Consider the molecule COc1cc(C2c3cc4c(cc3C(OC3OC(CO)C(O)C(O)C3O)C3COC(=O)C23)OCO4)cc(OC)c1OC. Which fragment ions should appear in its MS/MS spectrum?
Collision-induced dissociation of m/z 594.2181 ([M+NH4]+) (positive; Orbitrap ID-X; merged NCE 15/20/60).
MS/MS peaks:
85.0284  3%; 145.0649  4%; 169.0862  5%; 173.0601  5%; 185.0599  13%; 229.0499  30%; 247.0604  7%; 267.0653  4%; 282.0888  18%; 283.0605  4%; 297.0759  3%; 298.0840  4%; 305.0811  4%; 313.1073  4%; 397.1286  100%; 415.1392  4%
